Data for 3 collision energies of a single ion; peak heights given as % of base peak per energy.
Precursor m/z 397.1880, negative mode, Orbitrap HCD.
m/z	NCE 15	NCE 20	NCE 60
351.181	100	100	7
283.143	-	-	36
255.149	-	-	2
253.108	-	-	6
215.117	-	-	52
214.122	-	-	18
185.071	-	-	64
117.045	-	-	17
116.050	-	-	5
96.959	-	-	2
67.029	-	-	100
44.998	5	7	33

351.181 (C20H23N4O2-) dominates at low energy and 67.029 (C3H3N2-) at high energy.
{"adduct": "[M+HCOO]-", "fragments": "351.181 C20H23N4O2-, 283.143 C17H19N2O2-, 185.071 C11H9N2O-, 67.029 C3H3N2-", "formula": "C20H24N4O2", "smiles": "Cc1oc(-c2ccc(NC(=O)CC(C)(C)C)cc2)nc1Cn1cccn1", "name": "3,3-DIMETHYL-N-(4-{5-METHYL-4-[(1H-PYRAZOL-1-YL)METHYL]-1,3-OXAZOL-2-YL}PHENYL)BUTANAMIDE"}
